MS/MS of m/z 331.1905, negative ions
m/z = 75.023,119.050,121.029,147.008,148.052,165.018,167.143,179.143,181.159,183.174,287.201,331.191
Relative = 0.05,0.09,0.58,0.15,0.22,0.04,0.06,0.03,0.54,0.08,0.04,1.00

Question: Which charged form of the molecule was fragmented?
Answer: [M-H]-
Question: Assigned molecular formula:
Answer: C20H28O4
Question: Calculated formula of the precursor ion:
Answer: C20H27O4-
Question: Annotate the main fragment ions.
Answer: 181.159 C12H21O-, 148.052 C9H8O2-, 121.029 C7H5O2-
Question: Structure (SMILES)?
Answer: c1ccc(C(=O)O)c(C(=O)OC(C)C2CCC(CCCC)CC2)c1
Question: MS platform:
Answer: Orbitrap ID-X
Question: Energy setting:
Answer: merged NCE 20/30/60
